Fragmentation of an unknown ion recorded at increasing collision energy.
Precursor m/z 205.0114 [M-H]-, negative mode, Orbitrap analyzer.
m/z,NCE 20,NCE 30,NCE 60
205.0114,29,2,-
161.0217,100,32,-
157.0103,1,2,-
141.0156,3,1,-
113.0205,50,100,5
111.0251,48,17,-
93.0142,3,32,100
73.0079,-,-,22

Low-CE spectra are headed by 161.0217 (C7H4F3O-); high-CE spectra are headed by 93.0142 (C6H2F-).
1. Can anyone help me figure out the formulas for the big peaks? 161.0217 C7H4F3O-; 113.0205 C6H3F2-; 111.0251 C6H4FO-; 93.0142 C6H2F-; 73.0079 C6H-
2. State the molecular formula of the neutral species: C8H5F3O3
3. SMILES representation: O=C(O)c1cc(F)cc(OC(F)F)c1
4. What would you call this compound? 3-(difluoromethoxy)-5-fluorobenzoic acid
